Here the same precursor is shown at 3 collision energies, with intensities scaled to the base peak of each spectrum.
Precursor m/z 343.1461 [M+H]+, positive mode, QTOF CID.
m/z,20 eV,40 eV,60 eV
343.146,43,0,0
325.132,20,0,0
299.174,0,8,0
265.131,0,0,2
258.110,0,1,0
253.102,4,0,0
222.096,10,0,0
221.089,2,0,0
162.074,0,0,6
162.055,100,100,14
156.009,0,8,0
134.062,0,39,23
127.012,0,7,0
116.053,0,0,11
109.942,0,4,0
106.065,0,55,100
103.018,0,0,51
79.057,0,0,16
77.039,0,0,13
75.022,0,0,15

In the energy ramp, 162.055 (C9H8NO2+) starts as the base peak and 106.065 (C7H8N+) ends as it.
Main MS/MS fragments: 325.132 C19H18FN2O2+; 162.055 C9H8NO2+; 106.065 C7H8N+; 103.018 C7H3O+; 77.039 C6H5+; 75.022 C6H3+. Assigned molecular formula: C19H19FN2O3. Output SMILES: CNC(=O)c1cccc(C(=O)N2CC(O)CC2c2ccc(F)cc2)c1. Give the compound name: 3-[2-(4-fluorophenyl)-4-hydroxypyrrolidine-1-carbonyl]-N-methylbenzamide.
